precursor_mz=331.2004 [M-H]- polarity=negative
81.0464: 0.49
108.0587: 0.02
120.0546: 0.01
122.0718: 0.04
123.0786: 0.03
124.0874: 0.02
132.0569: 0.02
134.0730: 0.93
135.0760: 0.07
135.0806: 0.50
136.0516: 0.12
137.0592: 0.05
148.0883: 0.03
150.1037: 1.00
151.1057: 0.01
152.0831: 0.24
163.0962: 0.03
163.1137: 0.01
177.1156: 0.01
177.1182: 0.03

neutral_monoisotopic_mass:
332.2073
Formulas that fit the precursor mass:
C17H27F3N2O (+0.4 ppm), C15H24N8O (+1.1 ppm), C14H28F4N2O2 (-3.1 ppm), C14H28N4O5 (+5.1 ppm), C9H26F2N8O3 (-5.8 ppm); 17 CHNOPSFCl formulas within 10 ppm
Empirical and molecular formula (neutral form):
C15H24N8O
What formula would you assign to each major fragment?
152.0831 C7H10N3O-, 150.1037 C8H12N3-, 136.0516 C6H6N3O-, 134.0730 C7H8N3-, 122.0718 C6H8N3-
Which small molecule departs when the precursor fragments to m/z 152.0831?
C8H13N5
Structure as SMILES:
CC(C)(C)c1n[nH]c(C2CN(Cc3nnnn3C3CC3)CCO2)n1
Which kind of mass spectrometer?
Bruker timsTOF Pro 2
Collision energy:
60 eV
CCS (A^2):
178.2
